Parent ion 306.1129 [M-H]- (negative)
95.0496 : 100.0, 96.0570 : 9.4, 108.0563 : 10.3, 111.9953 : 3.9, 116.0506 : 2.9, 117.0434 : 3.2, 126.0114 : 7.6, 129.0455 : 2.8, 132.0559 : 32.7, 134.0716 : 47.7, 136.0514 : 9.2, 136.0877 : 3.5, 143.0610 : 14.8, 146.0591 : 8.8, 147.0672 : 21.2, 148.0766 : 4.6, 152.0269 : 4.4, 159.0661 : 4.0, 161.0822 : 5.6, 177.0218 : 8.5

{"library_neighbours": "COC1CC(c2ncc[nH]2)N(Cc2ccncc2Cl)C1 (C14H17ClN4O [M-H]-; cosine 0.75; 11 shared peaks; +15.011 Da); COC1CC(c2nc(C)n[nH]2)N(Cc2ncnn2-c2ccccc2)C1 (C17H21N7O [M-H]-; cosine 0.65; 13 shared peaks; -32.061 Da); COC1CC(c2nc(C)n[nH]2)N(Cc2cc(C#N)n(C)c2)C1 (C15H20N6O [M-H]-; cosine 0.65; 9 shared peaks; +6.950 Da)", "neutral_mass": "307.1200", "formula": "C14H18ClN5O", "fragments": "147.0672 C7H7N4-; 143.0610 C9H7N2-; 134.0716 C7H8N3-; 132.0559 C7H6N3-; 95.0496 C6H7O-", "name": "3-chloro-4-{[(2S,4R)-4-methoxy-2-(3-methyl-1H-1,2,4-triazol-5-yl)pyrrolidin-1-yl]methyl}pyridine", "smiles": "COC1CC(c2nc(C)n[nH]2)N(Cc2ccncc2Cl)C1", "instrument": "Bruker timsTOF Pro 2", "collision_energy": "40 eV", "ccs": "173.0"}
